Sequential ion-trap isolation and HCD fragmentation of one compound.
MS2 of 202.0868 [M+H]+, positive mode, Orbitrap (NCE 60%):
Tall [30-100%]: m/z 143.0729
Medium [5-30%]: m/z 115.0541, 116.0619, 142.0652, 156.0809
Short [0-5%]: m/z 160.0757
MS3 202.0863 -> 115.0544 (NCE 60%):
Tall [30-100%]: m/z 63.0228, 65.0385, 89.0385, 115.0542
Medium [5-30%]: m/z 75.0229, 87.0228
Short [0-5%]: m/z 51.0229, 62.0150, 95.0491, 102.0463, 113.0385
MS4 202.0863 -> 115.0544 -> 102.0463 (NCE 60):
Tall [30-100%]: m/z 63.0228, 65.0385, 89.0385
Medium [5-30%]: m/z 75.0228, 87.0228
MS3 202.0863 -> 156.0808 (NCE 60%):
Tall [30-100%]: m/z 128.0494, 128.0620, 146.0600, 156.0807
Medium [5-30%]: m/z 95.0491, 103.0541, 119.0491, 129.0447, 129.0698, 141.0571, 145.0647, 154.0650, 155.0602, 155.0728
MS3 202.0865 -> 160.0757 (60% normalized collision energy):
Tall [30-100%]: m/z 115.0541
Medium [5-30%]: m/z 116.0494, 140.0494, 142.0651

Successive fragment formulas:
C12H12NO2+ -(CH2O2)-> C11H10N+
C12H12NO2+ -(C2H2O)-> C10H10NO+
What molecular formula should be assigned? C12H11NO2
Give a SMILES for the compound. O=C(O)CCc1cncc2ccccc12
